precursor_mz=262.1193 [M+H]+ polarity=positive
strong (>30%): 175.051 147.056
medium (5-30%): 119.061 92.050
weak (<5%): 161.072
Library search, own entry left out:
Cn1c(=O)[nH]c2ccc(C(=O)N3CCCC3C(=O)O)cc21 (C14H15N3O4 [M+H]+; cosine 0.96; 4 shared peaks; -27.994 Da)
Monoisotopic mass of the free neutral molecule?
261.1113
Formula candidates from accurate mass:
C13H15N3O3 (+2.6 ppm), C11H20NO4P (-3.7 ppm), C10H19ClF3NO (+5.0 ppm), C13H18ClF2N (+9.3 ppm); 15 CHNOPSFCl formulas within 10 ppm
MolecularFormula:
C13H15N3O3
Which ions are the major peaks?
175.051 C9H7N2O2+, 147.056 C8H7N2O+, 119.061 C7H7N2+
Structural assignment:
COC1CN(C(=O)c2ccc3c(c2)[nH]c(=O)n3C)C1
Library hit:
5-(3-methoxyazetidine-1-carbonyl)-1-methyl-2,3-dihydro-1H-1,3-benzodiazol-2-one
Instrument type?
Bruker timsTOF Pro 2
Which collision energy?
40 eV
CCS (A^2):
160.8
